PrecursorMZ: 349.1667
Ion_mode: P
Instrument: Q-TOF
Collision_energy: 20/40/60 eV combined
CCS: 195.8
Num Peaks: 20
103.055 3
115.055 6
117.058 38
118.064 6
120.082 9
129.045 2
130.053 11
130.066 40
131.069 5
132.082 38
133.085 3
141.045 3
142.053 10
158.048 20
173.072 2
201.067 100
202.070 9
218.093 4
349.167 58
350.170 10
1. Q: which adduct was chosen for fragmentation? [M+H]+
2. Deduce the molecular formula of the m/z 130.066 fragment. C9H8N+
3. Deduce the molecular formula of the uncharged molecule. C20H20N4O2
4. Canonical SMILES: COc1ccc(-n2ccc(C(=O)NCC3CC3c3cccnc3)n2)cc1
